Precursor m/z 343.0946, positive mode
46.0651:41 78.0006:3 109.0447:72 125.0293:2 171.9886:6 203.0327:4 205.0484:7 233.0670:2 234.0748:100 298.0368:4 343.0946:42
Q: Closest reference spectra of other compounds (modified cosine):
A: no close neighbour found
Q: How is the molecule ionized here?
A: [M+H]+
Q: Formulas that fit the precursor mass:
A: C15H19FN2O2S2 (+0.4 ppm), C11H16F2N2O8 (-0.4 ppm), C16H19ClO6 (+0.9 ppm), C15H16F6S (-1.1 ppm), C23H12F2O (+5.0 ppm); 55 CHNOPSFCl formulas within 5 ppm
Q: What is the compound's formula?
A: C15H19FN2O2S2
Q: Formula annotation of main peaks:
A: 171.9886 C6H6NOS2+, 109.0447 C7H6F+, 46.0651 C2H8N+
Q: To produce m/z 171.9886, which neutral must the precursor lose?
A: C9H14FNO
Q: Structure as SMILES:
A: CN(C)C(CNS(=O)(=O)Cc1ccc(F)cc1)c1ccsc1
Q: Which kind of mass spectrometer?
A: Orbitrap ID-X
Q: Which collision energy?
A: 20% (normalized)
